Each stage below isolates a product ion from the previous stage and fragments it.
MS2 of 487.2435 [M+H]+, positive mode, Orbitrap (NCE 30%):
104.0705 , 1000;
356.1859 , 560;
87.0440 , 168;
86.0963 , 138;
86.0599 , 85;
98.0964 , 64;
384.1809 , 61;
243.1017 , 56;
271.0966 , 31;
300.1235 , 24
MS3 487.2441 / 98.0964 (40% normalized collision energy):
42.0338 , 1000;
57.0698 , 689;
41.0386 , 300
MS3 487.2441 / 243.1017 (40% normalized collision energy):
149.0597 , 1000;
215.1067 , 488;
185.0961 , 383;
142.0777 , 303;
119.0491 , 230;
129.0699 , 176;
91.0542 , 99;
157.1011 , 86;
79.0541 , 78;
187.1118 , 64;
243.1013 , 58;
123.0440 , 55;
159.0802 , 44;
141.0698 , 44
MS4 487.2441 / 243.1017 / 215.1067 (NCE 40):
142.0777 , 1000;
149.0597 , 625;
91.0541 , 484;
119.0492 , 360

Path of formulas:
C26H35N2O7+, minus C20H23NO7 gives C6H12N+
C26H35N2O7+, minus C11H20N2O4 gives C15H15O3+, minus CO gives C14H15O2+
1. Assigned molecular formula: C26H34N2O7
2. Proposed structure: Cc1c(OCC(=O)NC(CC(C)C)C(=O)NCCCC(=O)O)ccc2c3c(c(=O)oc12)CCCC3
3. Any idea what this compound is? EiM07-17383
